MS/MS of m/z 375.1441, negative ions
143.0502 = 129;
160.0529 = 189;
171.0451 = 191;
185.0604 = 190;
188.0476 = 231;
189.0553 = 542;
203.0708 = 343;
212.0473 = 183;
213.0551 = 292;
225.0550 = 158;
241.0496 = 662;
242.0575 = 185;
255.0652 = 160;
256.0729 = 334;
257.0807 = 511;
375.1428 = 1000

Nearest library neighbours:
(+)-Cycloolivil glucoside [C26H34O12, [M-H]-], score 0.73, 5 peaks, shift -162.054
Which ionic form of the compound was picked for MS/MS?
[M-H]-
Formula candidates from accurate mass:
C12H28N2O9S (-0.5 ppm), C20H24O7 (-2.2 ppm), C16H21ClN8O (-3.5 ppm), C22H18F2N4 (+3.8 ppm), C15H28Cl2F2N2O2 (+4.7 ppm); 56 CHNOPSFCl formulas within 5 ppm
Empirical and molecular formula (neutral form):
C20H24O7
Main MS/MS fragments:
257.0807 C15H13O4-, 241.0496 C14H9O4-, 189.0553 C11H9O3-
Assign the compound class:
Aryltetralin lignans / 9,9p-dihydroxyaryltetralin lignans
State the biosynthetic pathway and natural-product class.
Shikimates and Phenylpropanoids; Lignans; Arylnaphthalene and aryltetralin lignans
Tentative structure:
COc1cc(C2c3cc(O)c(OC)cc3CC(O)(CO)C2CO)ccc1O
Identity:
Cycloolivil
Instrument:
Orbitrap ID-X, MSn scans merged into one pseudo-MS2
Which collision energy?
merged NCE 20/40/45/60
